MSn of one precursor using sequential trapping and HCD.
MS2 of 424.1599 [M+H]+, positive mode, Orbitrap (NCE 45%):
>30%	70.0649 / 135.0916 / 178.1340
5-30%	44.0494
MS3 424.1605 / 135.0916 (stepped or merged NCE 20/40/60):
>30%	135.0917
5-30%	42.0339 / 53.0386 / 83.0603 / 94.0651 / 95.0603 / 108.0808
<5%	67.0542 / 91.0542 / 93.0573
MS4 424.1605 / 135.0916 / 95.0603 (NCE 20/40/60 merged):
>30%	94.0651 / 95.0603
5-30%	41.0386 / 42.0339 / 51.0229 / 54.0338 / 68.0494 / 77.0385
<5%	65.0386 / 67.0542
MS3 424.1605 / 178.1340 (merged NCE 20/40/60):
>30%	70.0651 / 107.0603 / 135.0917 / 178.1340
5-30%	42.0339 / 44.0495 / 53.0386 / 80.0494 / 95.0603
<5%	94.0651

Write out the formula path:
C22H23FN5OS+, minus C14H12FN3OS gives C8H11N2+, minus C3H4 gives C5H7N2+
C22H23FN5OS+, minus C12H7FN2OS gives C10H16N3+
Formula	C22H22FN5OS
Smiles	Cc1[nH]ncc1C1CCN(Cc2nc3cc(-c4ccc(F)cc4)sc3c(=O)[nH]2)CC1
